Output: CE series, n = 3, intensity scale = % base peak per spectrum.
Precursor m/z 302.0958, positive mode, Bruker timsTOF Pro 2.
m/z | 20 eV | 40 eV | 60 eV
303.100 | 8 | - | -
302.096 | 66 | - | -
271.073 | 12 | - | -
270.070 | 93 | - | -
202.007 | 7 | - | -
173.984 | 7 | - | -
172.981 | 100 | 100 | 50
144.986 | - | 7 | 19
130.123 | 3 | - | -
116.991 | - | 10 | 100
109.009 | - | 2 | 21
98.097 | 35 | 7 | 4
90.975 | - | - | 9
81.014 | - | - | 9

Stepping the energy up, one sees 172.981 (C7H3ClFO2+) lose its lead to 116.991 (C5H3ClF+).
Question: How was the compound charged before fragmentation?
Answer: [M+H]+
Question: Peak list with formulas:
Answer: 270.070 C13H14ClFNO2+, 172.981 C7H3ClFO2+, 144.986 C6H3ClFO+, 116.991 C5H3ClF+, 109.009 C6H2FO+, 98.097 C6H12N+
Question: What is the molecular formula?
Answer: C14H17ClFNO3
Question: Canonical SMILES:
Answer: c1c(C(=O)N2CCC(C)C(OC)C2)cc(Cl)c(O)c1F
